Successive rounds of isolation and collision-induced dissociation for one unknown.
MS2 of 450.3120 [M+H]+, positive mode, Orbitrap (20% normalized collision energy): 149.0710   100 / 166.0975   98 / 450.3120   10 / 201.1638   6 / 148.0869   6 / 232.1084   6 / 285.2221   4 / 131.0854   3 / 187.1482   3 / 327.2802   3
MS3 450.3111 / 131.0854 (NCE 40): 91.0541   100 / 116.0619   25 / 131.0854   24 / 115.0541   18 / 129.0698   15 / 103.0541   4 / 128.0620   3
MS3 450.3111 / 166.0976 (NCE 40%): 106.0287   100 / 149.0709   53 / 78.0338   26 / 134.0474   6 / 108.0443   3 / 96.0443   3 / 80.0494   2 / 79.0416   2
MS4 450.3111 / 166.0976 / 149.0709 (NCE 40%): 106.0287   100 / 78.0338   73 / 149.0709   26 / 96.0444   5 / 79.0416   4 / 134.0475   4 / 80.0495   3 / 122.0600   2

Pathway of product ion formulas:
C28H40N3O2+, minus C18H29N3O2 gives C10H11+
C28H40N3O2+, minus C20H28O gives C8H12N3O+, minus H3N gives C8H9N2O+
Deduce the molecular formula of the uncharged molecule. C28H39N3O2
Assigned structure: C(C=CCC=CCC)C=CCC=CCC=CCCCC(=O)NCCNC(=O)c1cccnc1
Compound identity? Nicodicosapent
